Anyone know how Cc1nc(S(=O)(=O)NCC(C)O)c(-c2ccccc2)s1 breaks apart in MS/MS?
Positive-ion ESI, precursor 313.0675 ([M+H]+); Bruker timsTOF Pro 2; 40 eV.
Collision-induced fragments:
	196.9729|15%
	189.0247|20%
	168.9781|21%
	164.9832|16%
	164.0167|15%
	152.9831|16%
	133.0109|100%
	121.0109|78%
CCS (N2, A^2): 166.5
